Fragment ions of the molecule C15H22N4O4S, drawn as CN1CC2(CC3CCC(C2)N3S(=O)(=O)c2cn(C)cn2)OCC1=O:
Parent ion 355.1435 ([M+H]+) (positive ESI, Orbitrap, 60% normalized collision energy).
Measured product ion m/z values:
> 30 %: 82.0648 [C5H8N+]; 105.0696 [C8H9+]; 120.0806 [C8H10N+]; 121.0884 [C8H11N+]; 129.0115 [C4H5N2OS+]; 138.0912 [C8H12NO+]; 163.0172. 5–30 %: 42.0337 [C2H4N+]; 73.0519; 110.0962 [C7H12N+]; 126.0547 [C6H8NO2+]; 136.1119 [C9H14N+].
